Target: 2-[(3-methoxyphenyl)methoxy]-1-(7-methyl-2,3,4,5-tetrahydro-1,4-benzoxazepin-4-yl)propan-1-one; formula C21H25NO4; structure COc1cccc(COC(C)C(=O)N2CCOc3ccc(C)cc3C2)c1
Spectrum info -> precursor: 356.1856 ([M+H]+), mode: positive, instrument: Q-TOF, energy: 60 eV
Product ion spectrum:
77.040	14
78.047	12
91.056	72
106.042	8
121.066	100
